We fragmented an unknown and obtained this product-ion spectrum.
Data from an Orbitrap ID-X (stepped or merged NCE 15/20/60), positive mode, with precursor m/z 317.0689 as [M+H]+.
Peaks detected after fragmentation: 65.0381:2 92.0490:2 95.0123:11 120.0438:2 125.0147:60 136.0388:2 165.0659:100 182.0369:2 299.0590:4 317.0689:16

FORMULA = C16H13ClN2O3
RDBE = 11
SMILES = C(C(=O)NCc1cc(-c2ccco2)on1)c1ccccc1Cl
